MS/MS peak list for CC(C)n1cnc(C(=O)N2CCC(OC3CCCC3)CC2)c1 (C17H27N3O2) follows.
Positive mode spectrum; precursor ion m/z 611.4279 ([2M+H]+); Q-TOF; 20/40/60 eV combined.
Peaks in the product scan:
# tall (30-100%)
137.071 / 306.218
# medium (5-30%)
220.145
# short (0-5%)
238.155
CCS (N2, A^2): 275.6
